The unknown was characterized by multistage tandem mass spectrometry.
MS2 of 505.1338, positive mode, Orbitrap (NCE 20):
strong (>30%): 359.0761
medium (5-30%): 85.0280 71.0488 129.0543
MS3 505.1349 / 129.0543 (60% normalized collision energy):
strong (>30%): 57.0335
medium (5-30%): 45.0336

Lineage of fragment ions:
C24H25O12+, minus C18H16O9 gives C6H9O3+
What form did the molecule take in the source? [M+H]+
Which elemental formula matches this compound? C24H24O12
Annotation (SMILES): COc1cc(O)c2c(=O)c(OC3OC(C)C(O)C(O)C3O)c(-c3ccc(O)cc3)oc2c1OC(C)=O
